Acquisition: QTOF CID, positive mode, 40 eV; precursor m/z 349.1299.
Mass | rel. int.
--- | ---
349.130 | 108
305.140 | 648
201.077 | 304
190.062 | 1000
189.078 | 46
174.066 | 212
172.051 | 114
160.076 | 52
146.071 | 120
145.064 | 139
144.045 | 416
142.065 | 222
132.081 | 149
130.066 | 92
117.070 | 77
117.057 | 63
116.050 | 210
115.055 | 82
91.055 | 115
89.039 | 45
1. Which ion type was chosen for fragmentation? [M+H]+
2. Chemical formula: C19H16N4O3
3. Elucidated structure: O=C(O)C1Cc2ccccc2CN1C(=O)c1ccc(-n2ccnn2)cc1
4. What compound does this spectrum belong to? 2-[4-(1H-1,2,3-triazol-1-yl)benzoyl]-1,2,3,4-tetrahydroisoquinoline-3-carboxylic acid
